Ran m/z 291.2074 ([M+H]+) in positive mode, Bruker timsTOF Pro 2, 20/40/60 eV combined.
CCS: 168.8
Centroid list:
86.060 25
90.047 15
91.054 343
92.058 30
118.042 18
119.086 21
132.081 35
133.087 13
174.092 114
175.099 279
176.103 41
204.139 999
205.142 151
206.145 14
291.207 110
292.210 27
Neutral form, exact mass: 290.1994
Ion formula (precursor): C17H27N2O2+
Exercise: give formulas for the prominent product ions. 204.139 C13H18NO+; 175.099 C11H13NO+; 174.092 C11H12NO+; 132.081 C9H10N+; 91.054 C7H7+
Formula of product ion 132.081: C9H10N+
What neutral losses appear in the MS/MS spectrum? C4H9NO (morpholine) to 204.139
Is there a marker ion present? 91.054 = benzyl/tropylium
What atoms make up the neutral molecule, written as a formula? C17H26N2O2
Calc. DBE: 6
Substructure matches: amide; tertiary amine; benzene ring; morpholine
Proposed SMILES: CCC(C(=O)N(C)CCN1CCOCC1)c1ccccc1
